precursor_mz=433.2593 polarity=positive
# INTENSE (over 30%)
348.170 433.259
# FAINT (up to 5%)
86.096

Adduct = [M+H]+
Formula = C26H32N4O2
Smiles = c1(N(C(=O)Cn2c(C3CC(=O)N(CCCC)C3)nc3ccccc32)C(C)C)ccccc1
Instrument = Orbitrap ID-X
Collision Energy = 20% (normalized)
